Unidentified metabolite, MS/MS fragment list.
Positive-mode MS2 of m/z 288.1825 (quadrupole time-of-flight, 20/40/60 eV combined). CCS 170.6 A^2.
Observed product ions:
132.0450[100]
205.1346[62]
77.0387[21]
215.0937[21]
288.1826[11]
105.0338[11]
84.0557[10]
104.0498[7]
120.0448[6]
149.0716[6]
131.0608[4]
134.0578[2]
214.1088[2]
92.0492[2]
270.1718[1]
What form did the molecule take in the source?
[M+H]+
Mass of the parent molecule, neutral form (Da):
287.1746
Looking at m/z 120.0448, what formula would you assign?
C7H6NO+
Characteristic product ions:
105.0338 = benzoyl, 77.0387 = phenyl
Chemical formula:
C15H21N5O
double_bond_equivalents:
8
Structure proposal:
N(C(=O)c1ccccc1NCc1nncn1C)C(C)CC
